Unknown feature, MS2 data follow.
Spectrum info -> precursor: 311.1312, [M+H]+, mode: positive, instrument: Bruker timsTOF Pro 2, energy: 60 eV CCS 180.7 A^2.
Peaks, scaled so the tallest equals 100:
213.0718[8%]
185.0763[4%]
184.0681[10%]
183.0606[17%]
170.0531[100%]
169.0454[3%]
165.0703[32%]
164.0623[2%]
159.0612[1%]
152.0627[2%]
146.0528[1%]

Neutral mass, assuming [M+H]+: 311.1312 - 1.0073 = 310.1239 Da.
38 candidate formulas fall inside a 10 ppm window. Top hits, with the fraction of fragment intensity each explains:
C9H22N6O2S2 -2.1 ppm, 98%
C11H23ClN4O2S +2.9 ppm, 98%
C17H15FN4O +3.0 ppm, 100%
C10H23N4O3PS +3.5 ppm, 98%
C10H12F2N10 +8.0 ppm, 95%
On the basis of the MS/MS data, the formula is C17H15FN4O (+3.0 ppm; 12 rings and double bonds).
My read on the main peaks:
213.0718 C14H10FO+, loss of C3H6N4
185.0763 C13H10F+, loss of C4H6N4O
184.0681 C13H9F+, loss of C4H7N4O
183.0606 C13H8F+, loss of C4H8N4O
170.0531 C12H7F+, loss of C5H9N4O
165.0703 C13H9+, loss of C4H7FN4O
Answer: C17H15FN4O, Cc1ccc(-c2ccc(C(=O)NCc3nnc[nH]3)c(F)c2)cc1
